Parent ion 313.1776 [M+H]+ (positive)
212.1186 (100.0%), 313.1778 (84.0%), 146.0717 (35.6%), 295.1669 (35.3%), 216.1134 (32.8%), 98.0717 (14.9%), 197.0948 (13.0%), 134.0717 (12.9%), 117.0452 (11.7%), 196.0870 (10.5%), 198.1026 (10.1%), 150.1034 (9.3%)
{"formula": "C16H20N6O", "fragments": "295.1669 C16H19N6+; 212.1186 C13H14N3+; 146.0717 C8H8N3+", "smiles": "Cc1ccnc(N2CCCC(O)(Cc3nncn3C)C2)c1C#N", "name": "2-{3-hydroxy-3-[(4-methyl-4H-1,2,4-triazol-3-yl)methyl]piperidin-1-yl}-4-methylpyridine-3-carbonitrile", "instrument": "Bruker timsTOF Pro 2", "collision_energy": "20/40/60 eV combined", "ccs": "169.7"}
